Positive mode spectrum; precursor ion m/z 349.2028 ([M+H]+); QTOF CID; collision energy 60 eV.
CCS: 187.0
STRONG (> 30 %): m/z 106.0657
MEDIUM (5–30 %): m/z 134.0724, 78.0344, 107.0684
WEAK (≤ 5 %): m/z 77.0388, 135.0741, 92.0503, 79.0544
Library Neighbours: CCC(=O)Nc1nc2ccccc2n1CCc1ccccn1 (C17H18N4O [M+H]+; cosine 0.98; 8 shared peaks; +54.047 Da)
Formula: C21H24N4O
Smiles: O=C(CCC1CCC1)Nc1nc2ccccc2n1CCc1ccccn1
